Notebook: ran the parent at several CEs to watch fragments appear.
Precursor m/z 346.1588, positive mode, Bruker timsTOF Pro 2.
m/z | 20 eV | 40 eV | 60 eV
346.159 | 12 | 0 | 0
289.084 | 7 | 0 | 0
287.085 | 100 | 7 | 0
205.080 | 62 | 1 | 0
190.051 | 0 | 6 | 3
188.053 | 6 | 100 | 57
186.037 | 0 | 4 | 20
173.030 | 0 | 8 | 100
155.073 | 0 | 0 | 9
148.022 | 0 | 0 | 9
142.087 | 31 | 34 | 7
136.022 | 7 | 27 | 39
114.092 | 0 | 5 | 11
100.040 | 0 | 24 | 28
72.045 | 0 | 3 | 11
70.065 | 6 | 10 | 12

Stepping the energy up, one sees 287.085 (C15H15N2O2S+) lose its lead to 173.030 (C10H7NS+).
- Which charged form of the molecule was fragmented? [M+H]+
- Fragment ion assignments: 287.085 C15H15N2O2S+; 205.080 C11H13N2S+; 188.053 C11H10NS+; 186.037 C11H8NS+; 173.030 C10H7NS+; 142.087 C7H12NO2+; 136.022 C7H6NS+; 114.092 C6H12NO+
- Formula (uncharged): C18H23N3O2S
- Structure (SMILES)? CCCNC(=O)CCC(=O)N1CCCC1c1nc2ccccc2s1
